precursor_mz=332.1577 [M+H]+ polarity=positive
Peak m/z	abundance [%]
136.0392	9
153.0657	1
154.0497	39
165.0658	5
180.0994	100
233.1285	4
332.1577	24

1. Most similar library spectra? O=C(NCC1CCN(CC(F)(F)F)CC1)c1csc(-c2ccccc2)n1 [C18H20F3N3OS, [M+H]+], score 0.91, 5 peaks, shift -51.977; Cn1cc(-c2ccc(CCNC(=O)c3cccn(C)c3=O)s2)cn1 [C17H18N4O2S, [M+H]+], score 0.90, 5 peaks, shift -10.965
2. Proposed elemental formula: C15H20F3N3O2
3. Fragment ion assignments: 233.1285 C13H17N2O2+; 180.0994 C8H13F3N+; 165.0658 C8H9N2O2+; 136.0392 C7H6NO2+
4. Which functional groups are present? amide; tertiary amine; pyridine; piperidine; trifluoromethyl
5. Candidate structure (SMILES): Cn1cccc(C(=O)NCC2CCN(CC(F)(F)F)CC2)c1=O
6. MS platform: Orbitrap ID-X
7. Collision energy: 30% (normalized)
